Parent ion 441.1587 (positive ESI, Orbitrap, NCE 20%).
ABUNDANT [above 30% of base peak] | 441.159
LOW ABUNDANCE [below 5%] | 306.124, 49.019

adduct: [M+H]+
formula: C22H24N4O4S
fragments: 306.124 C18H16N3O2+
groups: amide, sulfonamide, benzene ring, pyridine, piperazine, pyrrolidine, furan
name: 2-[4-(FURAN-2-CARBONYL)PIPERAZIN-1-YL]-6-(PYRROLIDINE-1-SULFONYL)QUINOLINE
smiles: O=C(c1ccco1)N1CCN(c2ccc3cc(S(=O)(=O)N4CCCC4)ccc3n2)CC1
